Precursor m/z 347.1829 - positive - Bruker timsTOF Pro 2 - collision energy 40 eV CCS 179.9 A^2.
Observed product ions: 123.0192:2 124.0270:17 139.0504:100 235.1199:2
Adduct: [M+H]+
Neutral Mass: 346.1753
Formula: C16H22N6O3
Fragments: 139.0504 C6H7N2O2+
Name: 2-(dimethylamino)-6-[1-(5-methoxy-1-methyl-1H-pyrazole-4-carbonyl)pyrrolidin-3-yl]pyrimidin-4-ol
Smiles: COc1c(C(=O)N2CCC(c3cc(O)nc(N(C)C)n3)C2)cnn1C
